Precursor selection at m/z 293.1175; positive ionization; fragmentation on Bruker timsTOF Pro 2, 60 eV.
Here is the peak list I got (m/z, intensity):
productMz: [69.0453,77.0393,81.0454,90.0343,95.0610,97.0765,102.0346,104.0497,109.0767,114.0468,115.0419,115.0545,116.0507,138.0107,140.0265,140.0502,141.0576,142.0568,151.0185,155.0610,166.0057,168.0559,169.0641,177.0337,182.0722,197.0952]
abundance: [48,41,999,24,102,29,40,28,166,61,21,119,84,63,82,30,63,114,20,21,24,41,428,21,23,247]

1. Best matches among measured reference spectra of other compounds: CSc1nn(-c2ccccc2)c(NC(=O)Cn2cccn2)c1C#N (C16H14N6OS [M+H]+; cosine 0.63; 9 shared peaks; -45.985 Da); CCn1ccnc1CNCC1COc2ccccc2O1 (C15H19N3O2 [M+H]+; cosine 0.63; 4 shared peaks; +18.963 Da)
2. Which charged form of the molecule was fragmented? [M+H]+
3. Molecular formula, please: C14H17ClN4O
4. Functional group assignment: amide; aniline nitrogen; benzene ring; pyrazole; aryl chloride
5. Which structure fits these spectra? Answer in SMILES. CCn1nccc1CNc1cc(C(=O)NC)ccc1Cl
6. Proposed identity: 4-chloro-3-{[(1-ethyl-1H-pyrazol-5-yl)methyl]amino}-N-methylbenzamide
